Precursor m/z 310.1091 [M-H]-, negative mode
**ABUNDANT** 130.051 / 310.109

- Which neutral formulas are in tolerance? C15H18FNO5 (-1.7 ppm), C16H19F2NOS (+2.7 ppm), C18H18ClN3 (-8.2 ppm); 43 CHNOPSFCl formulas within 10 ppm
- Composition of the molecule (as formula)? C15H18FNO5
- SMILES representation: COc1cccc(CCC(=O)N2CCOC(C(=O)O)C2)c1F
- Instrument: Bruker timsTOF Pro 2
- Energy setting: stepped 20/40/60 eV
- CCS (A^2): 180.3
